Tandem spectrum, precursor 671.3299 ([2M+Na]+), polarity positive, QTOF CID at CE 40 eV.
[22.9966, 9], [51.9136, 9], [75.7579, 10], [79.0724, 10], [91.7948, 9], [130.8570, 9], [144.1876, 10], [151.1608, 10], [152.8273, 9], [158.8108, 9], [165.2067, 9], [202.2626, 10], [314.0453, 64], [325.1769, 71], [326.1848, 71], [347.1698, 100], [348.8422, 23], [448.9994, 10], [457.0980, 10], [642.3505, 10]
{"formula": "C17H20N6O", "precursor_ion": "C34H40N12NaO2+"}
